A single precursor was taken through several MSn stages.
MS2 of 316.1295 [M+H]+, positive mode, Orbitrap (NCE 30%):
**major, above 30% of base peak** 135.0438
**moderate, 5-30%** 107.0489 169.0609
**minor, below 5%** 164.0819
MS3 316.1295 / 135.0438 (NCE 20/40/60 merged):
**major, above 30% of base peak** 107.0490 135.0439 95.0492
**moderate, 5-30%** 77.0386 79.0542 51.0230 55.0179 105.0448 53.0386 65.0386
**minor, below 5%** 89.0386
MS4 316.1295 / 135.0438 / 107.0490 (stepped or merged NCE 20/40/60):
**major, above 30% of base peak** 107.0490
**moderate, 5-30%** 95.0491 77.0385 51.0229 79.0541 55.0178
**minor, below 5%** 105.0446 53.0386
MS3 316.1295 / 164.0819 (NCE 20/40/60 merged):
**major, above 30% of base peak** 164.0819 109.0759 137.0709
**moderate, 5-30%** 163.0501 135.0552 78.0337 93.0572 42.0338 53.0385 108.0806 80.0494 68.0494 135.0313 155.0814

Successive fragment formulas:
C16H18N3O4+, minus C8H11N3O2 gives C8H7O2+, minus CO gives C7H7O+
C16H18N3O4+, minus C8H8O3 gives C8H10N3O+
Formula: C16H17N3O4
Smiles: Cc1n[nH]c(=O)c(C(=O)N(C)Cc2ccc(C(=O)O)cc2)c1C
